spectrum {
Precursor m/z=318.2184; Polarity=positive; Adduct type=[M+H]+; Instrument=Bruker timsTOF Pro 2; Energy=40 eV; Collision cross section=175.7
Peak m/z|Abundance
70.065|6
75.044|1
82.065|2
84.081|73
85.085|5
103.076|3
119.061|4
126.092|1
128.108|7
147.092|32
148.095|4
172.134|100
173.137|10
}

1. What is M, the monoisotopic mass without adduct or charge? 317.2103
2. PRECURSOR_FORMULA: C18H28N3O2+
3. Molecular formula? C18H27N3O2
4. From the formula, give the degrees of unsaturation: 7
5. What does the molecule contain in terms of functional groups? alcohol, tertiary amine, benzene ring, pyrrolidine, imidazole
6. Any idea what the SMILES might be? CCOCC(O)CN1CCCC1c1nc2ccccc2n1CC
